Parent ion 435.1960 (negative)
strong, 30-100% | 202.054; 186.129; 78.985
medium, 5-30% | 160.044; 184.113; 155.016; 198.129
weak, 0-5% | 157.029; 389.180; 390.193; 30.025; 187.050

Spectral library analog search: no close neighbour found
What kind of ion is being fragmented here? [M+HCOO]-
Possible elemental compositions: C21H30N2O3S (+0.2 ppm), C14H24F6N6 (+2.9 ppm), C14H33ClFN4O3P (+3.9 ppm), C19H35O4PS (-4.0 ppm), C26H27FO2 (-4.4 ppm); 80 CHNOPSFCl formulas within 10 ppm
Assigned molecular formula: C21H30N2O3S
Seeing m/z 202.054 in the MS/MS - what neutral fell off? C14H19NO2
Tentative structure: CCc1ccc(C2=CCN(C(=O)NC3CCC(S(C)(=O)=O)CC3)CC2)cc1
Instrument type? Bruker timsTOF Pro 2
Which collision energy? 40 eV
Collision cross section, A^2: 214.2
